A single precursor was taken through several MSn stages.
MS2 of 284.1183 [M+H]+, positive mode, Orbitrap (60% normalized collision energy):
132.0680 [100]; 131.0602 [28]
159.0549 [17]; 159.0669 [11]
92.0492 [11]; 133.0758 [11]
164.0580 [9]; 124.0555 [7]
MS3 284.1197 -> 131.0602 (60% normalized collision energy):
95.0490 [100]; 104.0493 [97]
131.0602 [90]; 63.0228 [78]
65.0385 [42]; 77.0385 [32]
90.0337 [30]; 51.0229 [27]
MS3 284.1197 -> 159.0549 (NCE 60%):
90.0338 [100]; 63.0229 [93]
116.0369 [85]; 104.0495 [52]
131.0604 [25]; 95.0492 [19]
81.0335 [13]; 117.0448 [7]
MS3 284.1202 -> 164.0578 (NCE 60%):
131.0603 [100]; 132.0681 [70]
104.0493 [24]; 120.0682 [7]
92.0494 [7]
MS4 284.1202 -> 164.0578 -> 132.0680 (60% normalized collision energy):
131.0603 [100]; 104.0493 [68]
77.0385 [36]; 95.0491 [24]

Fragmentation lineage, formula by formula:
C16H15FN3O+ -(C8H8FNO)-> C8H7N2+
C16H15FN3O+ -(C7H8FN)-> C9H7N2O+
Molecular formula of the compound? C16H14FN3O. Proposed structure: Cc1ccc(F)cc1NC(=O)c1ccc2c(c1)ncn2C.
